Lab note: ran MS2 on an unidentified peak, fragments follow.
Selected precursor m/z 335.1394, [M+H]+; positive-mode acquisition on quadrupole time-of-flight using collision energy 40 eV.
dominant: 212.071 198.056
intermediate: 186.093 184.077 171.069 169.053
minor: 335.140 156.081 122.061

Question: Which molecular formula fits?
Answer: C20H18N2O3
Question: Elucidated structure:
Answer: COc1ccc(C(=O)Nc2ccc(O)c(C)c2)cc1-c1ccccn1
